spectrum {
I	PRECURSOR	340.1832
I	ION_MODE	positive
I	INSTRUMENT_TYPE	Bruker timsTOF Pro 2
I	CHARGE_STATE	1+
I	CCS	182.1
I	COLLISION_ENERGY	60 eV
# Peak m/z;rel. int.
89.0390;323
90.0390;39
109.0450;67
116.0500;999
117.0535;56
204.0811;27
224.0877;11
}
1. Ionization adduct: [M+H]+
2. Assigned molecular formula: C20H22FN3O
3. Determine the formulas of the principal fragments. 116.0500 C8H6N+; 109.0450 C7H6F+; 89.0390 C7H5+
4. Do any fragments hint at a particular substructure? 109.0450 = fluorobenzyl
5. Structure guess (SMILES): CN(C)CCN(Cc1cccc(C#N)c1)C(=O)Cc1ccc(F)cc1
6. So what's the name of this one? N-[(3-cyanophenyl)methyl]-N-[2-(dimethylamino)ethyl]-2-(4-fluorophenyl)acetamide
